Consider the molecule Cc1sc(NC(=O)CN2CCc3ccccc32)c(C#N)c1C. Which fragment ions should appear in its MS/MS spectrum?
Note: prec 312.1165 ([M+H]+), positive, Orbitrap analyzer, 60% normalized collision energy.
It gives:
Peak: 132.0804 / 100 [C9H10N+]
Peak: 117.0569 / 13 [C8H7N+]
Peak: 119.0725 / 9 [C8H9N+]
Peak: 118.0648 / 5 [C8H8N+]
Peak: 133.0103 / 3
Peak: 105.0695 / 3 [C8H9+]
Peak: 115.0539 / 3 [C9H7+]
